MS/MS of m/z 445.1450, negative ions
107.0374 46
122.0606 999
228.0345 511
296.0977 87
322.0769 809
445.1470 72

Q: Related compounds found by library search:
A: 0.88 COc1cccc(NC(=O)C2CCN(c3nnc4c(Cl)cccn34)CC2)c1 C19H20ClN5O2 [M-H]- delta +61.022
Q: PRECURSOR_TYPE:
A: [M-H]-
Q: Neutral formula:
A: C23H22N6O2S
Q: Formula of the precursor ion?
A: C23H21N6O2S-
Q: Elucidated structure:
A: C1(C(=O)Nc2cccc(OC)c2)CCN(c2nc3ccc(-c4cncnc4)nc3s2)CC1
Q: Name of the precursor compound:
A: N-(3-METHOXYPHENYL)-1-[5-(PYRIMIDIN-5-YL)-[1,3]THIAZOLO[5,4-B]PYRIDIN-2-YL]PIPERIDINE-4-CARBOXAMIDE
Q: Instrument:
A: Orbitrap ID-X
Q: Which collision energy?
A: 30% (normalized)
